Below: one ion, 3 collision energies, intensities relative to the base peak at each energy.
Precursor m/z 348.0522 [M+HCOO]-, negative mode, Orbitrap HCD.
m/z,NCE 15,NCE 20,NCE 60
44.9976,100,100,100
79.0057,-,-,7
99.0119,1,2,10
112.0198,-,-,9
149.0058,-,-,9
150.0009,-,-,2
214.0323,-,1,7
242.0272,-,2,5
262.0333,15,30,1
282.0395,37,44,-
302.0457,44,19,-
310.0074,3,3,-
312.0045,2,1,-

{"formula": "C13H12F3NO2S", "smiles": "O=C(CCC(F)(F)F)NCc1cc(-c2ccco2)cs1"}
